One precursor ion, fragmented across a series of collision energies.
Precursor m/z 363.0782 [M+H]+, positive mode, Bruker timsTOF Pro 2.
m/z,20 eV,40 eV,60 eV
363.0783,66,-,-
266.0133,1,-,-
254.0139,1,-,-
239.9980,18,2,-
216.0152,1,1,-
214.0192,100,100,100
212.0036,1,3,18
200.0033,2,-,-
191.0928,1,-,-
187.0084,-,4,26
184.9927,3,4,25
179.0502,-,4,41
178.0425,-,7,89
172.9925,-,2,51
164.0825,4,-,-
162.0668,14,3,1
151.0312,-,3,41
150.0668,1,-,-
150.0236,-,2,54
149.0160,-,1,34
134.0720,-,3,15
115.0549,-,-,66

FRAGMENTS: 214.0192 C10H10Cl2N+, 212.0036 C10H8Cl2N+, 187.0084 C9H9Cl2+, 184.9927 C9H7Cl2+, 178.0425 C10H9ClN+, 172.9925 C8H7Cl2+, 162.0668 C8H8N3O+, 151.0312 C9H8Cl+
FORMULA: C17H16Cl2N4O
SMILES: Cn1cc(-c2cc(CN3CCc4cc(Cl)cc(Cl)c4C3)on2)cn1
